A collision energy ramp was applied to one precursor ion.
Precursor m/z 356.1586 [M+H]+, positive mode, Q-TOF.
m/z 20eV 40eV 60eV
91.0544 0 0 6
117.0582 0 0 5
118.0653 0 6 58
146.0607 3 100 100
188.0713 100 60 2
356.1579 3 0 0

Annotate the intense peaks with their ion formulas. 188.0713 C11H10NO2+, 118.0653 C8H8N+. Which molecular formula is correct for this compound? C17H20F3N3O2. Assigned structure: CC(=O)N1CCc2cc(C(=O)N3CC(N)CCC3C(F)(F)F)ccc21.
